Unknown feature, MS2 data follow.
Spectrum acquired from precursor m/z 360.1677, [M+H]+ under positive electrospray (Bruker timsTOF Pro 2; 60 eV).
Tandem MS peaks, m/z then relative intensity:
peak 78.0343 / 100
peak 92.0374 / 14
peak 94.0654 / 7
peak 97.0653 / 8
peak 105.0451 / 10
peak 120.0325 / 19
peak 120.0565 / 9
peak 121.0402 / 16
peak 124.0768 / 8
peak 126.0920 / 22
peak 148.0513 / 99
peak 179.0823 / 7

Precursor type [M+H]+; M(neutral) = 360.1677 - 1.0073 = 359.1604 Da.
Only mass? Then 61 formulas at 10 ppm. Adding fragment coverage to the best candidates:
C14H22FN5O5 -0.2 ppm, 100%
C17H21N5O4 +3.0 ppm, 100%
C17H22ClN7 -5.8 ppm, 100%
The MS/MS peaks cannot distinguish C17H21N5O4 from C17H22ClN7. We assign C17H21N5O4 (+3.0 ppm error, RDBE 10).
Annotated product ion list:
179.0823 C9H11N2O2+, loss of C8H11N3O2
148.0513 C7H6N3O+, loss of C10H16N2O3
126.0920 C7H12NO+, loss of C10H10N4O3
124.0768 C7H10NO+, loss of C10H12N4O3
120.0565 C6H6N3+, loss of C11H16N2O4
105.0451 C6H5N2+, loss of C11H17N3O4
97.0653 C6H9O+, loss of C11H13N5O3
94.0654 C6H8N+, loss of C11H14N4O4
78.0343 C5H4N+, loss of C12H18N4O4
Observed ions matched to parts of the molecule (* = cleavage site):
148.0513 *Cn1nc2ccccn2c1=O
126.0920 *N1CC2COCCC2(*)C1
124.0768 *N1CC2COCCC2(*)C1
ID: CNC(=O)C12CCOCC1CN(C(=O)Cn1nc3ccccn3c1=O)C2  FORMULA: C17H21N5O4
